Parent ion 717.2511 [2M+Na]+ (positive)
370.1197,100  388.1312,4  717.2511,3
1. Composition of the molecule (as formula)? C17H21N3O3S
2. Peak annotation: 370.1197 C17H21N3NaO3S+
3. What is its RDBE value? 9
4. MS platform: Bruker timsTOF Pro 2
5. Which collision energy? 20 eV
6. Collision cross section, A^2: 272.3
